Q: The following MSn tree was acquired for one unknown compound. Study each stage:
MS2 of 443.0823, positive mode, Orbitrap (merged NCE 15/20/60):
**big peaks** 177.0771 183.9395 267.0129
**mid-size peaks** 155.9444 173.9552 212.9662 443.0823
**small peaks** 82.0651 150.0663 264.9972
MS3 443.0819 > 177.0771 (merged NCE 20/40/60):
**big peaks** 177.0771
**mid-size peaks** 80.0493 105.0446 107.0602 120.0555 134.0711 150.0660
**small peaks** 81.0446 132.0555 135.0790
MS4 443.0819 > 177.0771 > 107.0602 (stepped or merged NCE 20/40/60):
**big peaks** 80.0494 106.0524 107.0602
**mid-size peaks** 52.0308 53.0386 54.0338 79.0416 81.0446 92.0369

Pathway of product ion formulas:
C19H20BrN6O2+ -(C11H11BrN2O)-> C8H9N4O+ -(C2H2N2O)-> C6H7N2+
Question: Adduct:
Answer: [M+H]+
Question: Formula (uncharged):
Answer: C19H19BrN6O2
Question: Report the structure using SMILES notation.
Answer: Cn1cc(-c2cnc(OC3CCN(C(=O)c4cncc(Br)c4)CC3)nc2)cn1
Question: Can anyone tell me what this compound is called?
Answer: 2-{[1-(5-bromopyridine-3-carbonyl)piperidin-4-yl]oxy}-5-(1-methyl-1H-pyrazol-4-yl)pyrimidine
